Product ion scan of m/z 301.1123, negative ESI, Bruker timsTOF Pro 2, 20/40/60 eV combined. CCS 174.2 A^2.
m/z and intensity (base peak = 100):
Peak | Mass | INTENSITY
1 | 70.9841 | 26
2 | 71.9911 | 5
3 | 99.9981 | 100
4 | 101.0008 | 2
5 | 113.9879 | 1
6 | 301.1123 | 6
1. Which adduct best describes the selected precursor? [M-H]-
2. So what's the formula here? C15H18N4OS
3. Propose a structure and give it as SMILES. c12ccccc1C(NC(=O)Nc1cnns1)CCC2(C)C
4. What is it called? 1-(4,4-dimethyl-1,2,3,4-tetrahydronaphthalen-1-yl)-3-(1,2,3-thiadiazol-5-yl)urea
